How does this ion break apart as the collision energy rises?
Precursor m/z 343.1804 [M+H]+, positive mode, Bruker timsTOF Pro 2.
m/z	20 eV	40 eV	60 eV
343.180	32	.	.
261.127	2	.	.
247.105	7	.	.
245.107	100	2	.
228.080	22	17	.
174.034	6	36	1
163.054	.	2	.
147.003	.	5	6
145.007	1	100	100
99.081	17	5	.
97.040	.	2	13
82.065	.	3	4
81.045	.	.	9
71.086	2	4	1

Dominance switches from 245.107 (C9H17N4O2S+) to 145.007 (C4H5N2O2S+) across the collision energy range.
1. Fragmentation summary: 245.107 C9H17N4O2S+; 228.080 C9H14N3O2S+; 145.007 C4H5N2O2S+; 99.081 C6H11O+
2. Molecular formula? C15H26N4O3S
3. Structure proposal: Cn1cc(S(=O)(=O)N2CCC(NC(=O)CC(C)(C)C)CC2)cn1
4. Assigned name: 3,3-dimethyl-N-{1-[(1-methyl-1H-pyrazol-4-yl)sulfonyl]piperidin-4-yl}butanamide
